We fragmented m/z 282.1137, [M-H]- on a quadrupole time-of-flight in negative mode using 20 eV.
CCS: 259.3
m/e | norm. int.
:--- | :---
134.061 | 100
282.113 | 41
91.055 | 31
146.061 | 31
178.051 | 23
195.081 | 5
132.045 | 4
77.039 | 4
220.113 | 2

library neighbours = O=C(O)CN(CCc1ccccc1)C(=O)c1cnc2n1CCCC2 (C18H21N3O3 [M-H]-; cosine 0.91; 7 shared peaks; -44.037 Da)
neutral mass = 283.1208
formula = C17H17NO3
fragments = 178.051 C9H8NO3-, 146.061 C9H8NO-, 134.061 C8H8NO-, 132.045 C8H6NO-, 91.055 C7H7-, 77.039 C6H5-
smiles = O=C(O)CN(CCc1ccccc1)C(=O)c1ccccc1
name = 2-[1-phenyl-N-(2-phenylethyl)formamido]acetic acid
